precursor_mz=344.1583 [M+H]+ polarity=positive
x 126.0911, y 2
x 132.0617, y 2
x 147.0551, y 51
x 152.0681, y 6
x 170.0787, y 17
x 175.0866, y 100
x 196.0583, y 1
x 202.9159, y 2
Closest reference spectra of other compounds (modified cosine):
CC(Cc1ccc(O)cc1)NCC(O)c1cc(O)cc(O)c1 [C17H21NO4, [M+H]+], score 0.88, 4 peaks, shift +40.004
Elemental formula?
C16H20F3N3O2
Peak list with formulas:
175.0866 C10H11N2O+, 170.0787 C6H11F3NO+, 147.0551 C8H7N2O+
Can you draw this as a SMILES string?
O=C(Nc1ccc(C2CCC2)cn1)N1CCC(O)(C(F)(F)F)CC1
Instrument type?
Orbitrap ID-X
Energy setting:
NCE 45%
